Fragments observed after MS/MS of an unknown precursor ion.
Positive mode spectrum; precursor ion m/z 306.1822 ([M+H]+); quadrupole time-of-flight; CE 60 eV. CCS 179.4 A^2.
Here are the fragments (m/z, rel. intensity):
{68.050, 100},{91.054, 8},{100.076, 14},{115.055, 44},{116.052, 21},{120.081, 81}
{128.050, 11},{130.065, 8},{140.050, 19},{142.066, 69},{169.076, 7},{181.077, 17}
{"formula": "C16H23N3O3", "smiles": "CNC(=O)c1ccc(CN(C)C(=O)C2CC(OC)CN2)cc1"}
